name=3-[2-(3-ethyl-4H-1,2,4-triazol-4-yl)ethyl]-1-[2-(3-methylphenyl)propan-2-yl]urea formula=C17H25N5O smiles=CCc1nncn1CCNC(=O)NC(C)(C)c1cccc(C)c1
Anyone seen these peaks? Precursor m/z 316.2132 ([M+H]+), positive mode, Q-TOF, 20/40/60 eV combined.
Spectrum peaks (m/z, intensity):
> 87.056 100 C3H7N2O+;
> 105.070 14;
> 133.102 10 C10H13+;
> 219.150 7 C13H19N2O+;
> 316.214 5 C17H26N5O+
